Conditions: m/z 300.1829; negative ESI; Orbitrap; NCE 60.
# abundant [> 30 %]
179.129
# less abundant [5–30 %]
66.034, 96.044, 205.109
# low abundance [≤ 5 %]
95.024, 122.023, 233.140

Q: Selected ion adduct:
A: [M-H]-
Q: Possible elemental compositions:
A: C16H23N5O (-0.3 ppm), C8H25ClFN9 (-1.2 ppm), C11H23F4N5 (+4.0 ppm), C15H27NO5 (+4.2 ppm); 6 CHNOPSFCl formulas within 5 ppm
Q: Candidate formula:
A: C16H23N5O
Q: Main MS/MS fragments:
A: 205.109 C10H13N4O-; 179.129 C9H15N4-; 96.044 C3H4N4-; 66.034 C4H4N-
Q: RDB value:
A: 8
Q: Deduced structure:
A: CC(C(=O)Nc1n[nH]c(CCC2CCCC2)n1)n1cccc1
